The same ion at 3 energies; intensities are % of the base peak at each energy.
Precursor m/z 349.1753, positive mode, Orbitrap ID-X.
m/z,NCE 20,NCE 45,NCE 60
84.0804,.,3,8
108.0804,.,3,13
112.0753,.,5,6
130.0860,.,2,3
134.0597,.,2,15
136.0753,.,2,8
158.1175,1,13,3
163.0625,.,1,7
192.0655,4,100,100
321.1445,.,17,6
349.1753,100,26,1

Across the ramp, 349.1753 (C18H25N2O5+) is the base peak at the low end and 192.0655 (C10H10NO3+) at the high end.
{"adduct": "[M+H]+", "fragments": "321.1445 C16H21N2O5+; 192.0655 C10H10NO3+; 158.1175 C8H16NO2+; 134.0597 C8H8NO+; 108.0804 C7H10N+", "formula": "C18H24N2O5", "smiles": "CCOC(=O)C1CCCN(C(=O)c2c(OC)cc(=O)n3c2CCC3)C1"}
